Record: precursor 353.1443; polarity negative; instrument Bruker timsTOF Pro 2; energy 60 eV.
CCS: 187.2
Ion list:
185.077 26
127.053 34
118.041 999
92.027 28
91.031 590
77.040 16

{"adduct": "[M-H]-", "formula": "C19H22N4OS", "smiles": "CSCCC(NC(=O)CCc1ccccc1)c1nnc2ccccn12"}
